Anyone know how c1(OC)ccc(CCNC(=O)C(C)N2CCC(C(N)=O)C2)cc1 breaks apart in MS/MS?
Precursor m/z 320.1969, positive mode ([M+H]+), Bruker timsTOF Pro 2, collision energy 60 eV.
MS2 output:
69.0340 | 4 (C4H5O+)
94.0653 | 12 (C6H8N+)
96.0810 | 100 (C6H10N+)
98.0600 | 5 (C5H8NO+)
106.0655 | 3 (C7H8N+)
112.0763 | 7 (C6H10NO+)
124.0760 | 26 (C7H10NO+)
141.1026 | 41 (C7H13N2O+)
CCS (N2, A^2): 172.8
